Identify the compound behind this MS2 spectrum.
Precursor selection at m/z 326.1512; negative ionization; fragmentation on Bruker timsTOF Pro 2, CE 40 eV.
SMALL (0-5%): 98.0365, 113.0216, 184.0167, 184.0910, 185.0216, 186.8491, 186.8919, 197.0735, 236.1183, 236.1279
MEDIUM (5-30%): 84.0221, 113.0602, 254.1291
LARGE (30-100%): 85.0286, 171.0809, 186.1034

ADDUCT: [M-H]-
NEUTRAL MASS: 327.1583
FRAGMENTS: 254.1291 C15H16N3O-, 236.1183 C15H14N3-, 197.0735 C12H9N2O-, 186.1034 C11H12N3-, 113.0602 C6H9O2-, 85.0286 C4H5O2-
FORMULA: C18H21N3O3
RDBE: 10
SMILES: CCOC(=O)C1(C(=O)Nc2cc(-c3ccccc3C)nn2C)CC1
NAME: ethyl 1-{[1-methyl-3-(2-methylphenyl)-1H-pyrazol-5-yl]carbamoyl}cyclopropane-1-carboxylate
